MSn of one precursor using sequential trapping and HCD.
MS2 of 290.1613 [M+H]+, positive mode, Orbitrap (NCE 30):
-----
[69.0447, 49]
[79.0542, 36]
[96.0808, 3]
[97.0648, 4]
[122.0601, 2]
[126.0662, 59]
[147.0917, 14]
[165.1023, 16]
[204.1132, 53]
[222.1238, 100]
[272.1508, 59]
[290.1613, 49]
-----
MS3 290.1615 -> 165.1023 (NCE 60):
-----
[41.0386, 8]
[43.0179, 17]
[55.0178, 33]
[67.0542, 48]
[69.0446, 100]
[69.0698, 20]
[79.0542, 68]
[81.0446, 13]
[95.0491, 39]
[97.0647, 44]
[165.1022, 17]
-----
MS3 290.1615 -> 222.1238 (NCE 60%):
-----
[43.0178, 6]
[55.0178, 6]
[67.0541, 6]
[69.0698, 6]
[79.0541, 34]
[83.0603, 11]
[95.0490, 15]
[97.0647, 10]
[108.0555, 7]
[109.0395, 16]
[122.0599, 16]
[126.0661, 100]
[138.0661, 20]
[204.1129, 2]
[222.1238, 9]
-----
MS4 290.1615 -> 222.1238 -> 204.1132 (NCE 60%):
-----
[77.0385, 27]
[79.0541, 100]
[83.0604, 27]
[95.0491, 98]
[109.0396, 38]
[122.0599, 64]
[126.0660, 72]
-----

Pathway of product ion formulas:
C14H20N5O2+ -(C5H7N3O)-> C9H13N2O+
C14H20N5O2+ -(C3H4N2)-> C11H16N3O2+ -(H2O)-> C11H14N3O+
Question: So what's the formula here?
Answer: C14H19N5O2
Question: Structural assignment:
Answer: Cc1cc(=O)[nH]c(NC2CC(Cn3cccn3)CC2O)n1
